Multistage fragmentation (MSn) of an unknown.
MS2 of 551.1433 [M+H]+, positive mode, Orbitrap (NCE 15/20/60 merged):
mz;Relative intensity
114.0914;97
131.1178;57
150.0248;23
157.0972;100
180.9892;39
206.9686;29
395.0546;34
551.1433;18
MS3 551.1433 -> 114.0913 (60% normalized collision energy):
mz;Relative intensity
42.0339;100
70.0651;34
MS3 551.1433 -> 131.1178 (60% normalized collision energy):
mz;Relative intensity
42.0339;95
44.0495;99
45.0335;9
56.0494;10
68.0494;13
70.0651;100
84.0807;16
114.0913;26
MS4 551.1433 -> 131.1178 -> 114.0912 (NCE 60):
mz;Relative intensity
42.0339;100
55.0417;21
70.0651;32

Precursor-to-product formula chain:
C25H24FN8O2S2+ -(C19H12FN7OS2)-> C6H12NO+
C25H24FN8O2S2+ -(C19H9FN6OS2)-> C6H15N2O+ -(H3N)-> C6H12NO+
FORMULA	C25H23FN8O2S2
SMILES	O=C(NCCN1CCOCC1)Nc1nc2ccc(Sc3nnc4ccc(-c5ccc(F)cc5)nn34)cc2s1
